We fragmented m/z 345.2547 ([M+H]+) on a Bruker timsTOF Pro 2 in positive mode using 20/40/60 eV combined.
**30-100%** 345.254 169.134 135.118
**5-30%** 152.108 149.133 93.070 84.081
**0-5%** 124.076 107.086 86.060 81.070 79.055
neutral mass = 344.2464
fragments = 169.134 C9H17N2O+; 135.118 C10H15+; 84.081 C5H10N+
diagnostic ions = 84.081 = tetrahydropyridinium (piperidine type)
formula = C21H32N2O2
rdbe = 7
name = 1-{1-[2-(adamantan-1-yl)acetyl]piperidin-4-yl}pyrrolidin-2-one
smiles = O=C(CC12CC3CC(CC(C3)C1)C2)N1CCC(N2CCCC2=O)CC1
